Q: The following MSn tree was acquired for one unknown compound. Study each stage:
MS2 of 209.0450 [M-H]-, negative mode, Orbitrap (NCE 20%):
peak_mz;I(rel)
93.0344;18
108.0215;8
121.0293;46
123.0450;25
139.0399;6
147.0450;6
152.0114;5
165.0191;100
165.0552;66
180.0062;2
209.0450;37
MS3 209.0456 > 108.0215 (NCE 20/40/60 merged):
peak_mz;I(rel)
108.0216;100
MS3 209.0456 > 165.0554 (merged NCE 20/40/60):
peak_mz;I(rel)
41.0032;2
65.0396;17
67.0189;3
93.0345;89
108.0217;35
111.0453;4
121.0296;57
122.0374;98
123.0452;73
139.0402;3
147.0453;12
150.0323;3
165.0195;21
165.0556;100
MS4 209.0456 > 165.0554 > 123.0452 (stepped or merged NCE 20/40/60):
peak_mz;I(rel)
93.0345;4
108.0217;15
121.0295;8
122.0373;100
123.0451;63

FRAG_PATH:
C10H9O5- -(C4H5O3)-> C6H4O2-
C10H9O5- -(CO2)-> C9H9O3- -(C2H2O)-> C7H7O2-
Candidate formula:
C10H10O5
Classification:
Benzene and substituted derivatives / Benzoic acids and derivatives
Which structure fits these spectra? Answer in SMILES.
CC1OC(=O)c2c(O)ccc(O)c2C1O
What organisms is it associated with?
Paraconiothyrium sporulosum
